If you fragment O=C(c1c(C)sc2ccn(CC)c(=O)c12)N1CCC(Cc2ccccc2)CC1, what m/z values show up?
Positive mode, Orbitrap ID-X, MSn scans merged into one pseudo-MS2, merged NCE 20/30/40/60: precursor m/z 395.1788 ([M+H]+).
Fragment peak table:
(65.0385,6)(C5H5+) (79.0177,3)(C5H3O+) (92.0494,3)(C6H6N+) (104.0494,3)(C7H6N+) (109.0105,10) (110.0058,7) (120.0443,2) (121.0105,2) (136.0215,12)(C7H6NS+) (137.0055,2) (146.0058,3)(C8H4NS+) (148.0214,5)(C8H6NS+) (164.0164,56)(C8H6NOS+) (176.0165,7)(C9H6NOS+) (192.0113,25)(C9H6NO2S+) (192.0476,3)(C10H10NOS+) (210.0221,13) (220.0427,100)(C11H10NO2S+) (238.0533,31) (395.1781,32)(C23H27N2O2S+)
